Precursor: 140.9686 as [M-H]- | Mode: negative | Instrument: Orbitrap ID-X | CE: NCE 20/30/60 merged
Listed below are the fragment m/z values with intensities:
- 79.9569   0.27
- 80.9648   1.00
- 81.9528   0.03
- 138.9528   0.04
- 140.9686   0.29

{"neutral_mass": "141.9758", "diagnostic_ions": "79.9569 = SO3 radical anion", "formula": "C2H6O3S2", "class": "Organic acids and derivatives > Organic sulfonic acids and derivatives > Organosulfonic acids and derivatives", "smiles": "O=S(=O)(O)CCS", "name": "2-Mercaptoethanesulfonic acid"}
